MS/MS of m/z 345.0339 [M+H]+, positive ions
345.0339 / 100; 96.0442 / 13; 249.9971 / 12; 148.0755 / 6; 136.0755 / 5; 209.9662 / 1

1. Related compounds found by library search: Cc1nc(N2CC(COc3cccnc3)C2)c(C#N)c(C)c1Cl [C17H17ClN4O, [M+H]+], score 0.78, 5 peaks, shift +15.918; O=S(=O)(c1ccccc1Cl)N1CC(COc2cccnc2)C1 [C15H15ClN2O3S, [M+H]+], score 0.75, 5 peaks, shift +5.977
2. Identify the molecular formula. C15H13BrN4O
3. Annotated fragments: 249.9971 C10H9BrN3+; 148.0755 C9H10NO+; 136.0755 C8H10NO+; 96.0442 C5H6NO+
4. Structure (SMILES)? N#Cc1cc(Br)cnc1N1CC(COc2cccnc2)C1
5. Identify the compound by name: 5-bromo-2-{3-[(pyridin-3-yloxy)methyl]azetidin-1-yl}pyridine-3-carbonitrile
6. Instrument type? Orbitrap ID-X
7. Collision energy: NCE 20
